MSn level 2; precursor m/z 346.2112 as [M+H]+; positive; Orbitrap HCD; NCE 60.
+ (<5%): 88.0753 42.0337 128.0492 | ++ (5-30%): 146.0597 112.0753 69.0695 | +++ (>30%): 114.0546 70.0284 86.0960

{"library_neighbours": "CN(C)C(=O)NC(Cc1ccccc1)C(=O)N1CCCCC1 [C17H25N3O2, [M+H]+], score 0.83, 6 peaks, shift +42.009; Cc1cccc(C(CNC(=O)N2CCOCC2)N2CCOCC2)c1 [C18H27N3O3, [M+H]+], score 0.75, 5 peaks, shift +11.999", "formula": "C19H27N3O3", "smiles": "O=C(NC(Cc1ccccc1)C(=O)N1CCCCC1)N1CCOCC1"}
